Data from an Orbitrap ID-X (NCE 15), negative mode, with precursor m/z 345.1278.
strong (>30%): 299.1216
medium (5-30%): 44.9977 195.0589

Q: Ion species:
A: [M+HCOO]-
Q: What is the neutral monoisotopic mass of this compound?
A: 300.1296
Q: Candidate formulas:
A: C17H20N2OS (-0.1 ppm), C9H16N8O4 (+0.5 ppm), C9H22ClFN6S (-1.1 ppm), C9H24N4O3S2 (+2.0 ppm), C12H15F3N6 (-4.8 ppm); 15 CHNOPSFCl formulas within 5 ppm
Q: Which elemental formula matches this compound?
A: C17H20N2OS
Q: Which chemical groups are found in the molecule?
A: methoxy; benzene ring
Q: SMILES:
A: COc1ccccc1CNC(=S)NCCc1ccccc1
